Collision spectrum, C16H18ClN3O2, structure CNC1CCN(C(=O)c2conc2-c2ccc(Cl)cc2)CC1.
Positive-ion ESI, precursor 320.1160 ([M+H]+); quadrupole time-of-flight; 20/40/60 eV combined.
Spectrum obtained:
75.024: 3,
84.082: 13,
99.000: 2,
111.000: 28,
114.035: 4,
115.124: 3,
123.000: 14,
150.011: 54,
178.006: 100,
206.001: 55,
277.074: 2,
289.074: 29,
320.117: 69
CCS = 168.5
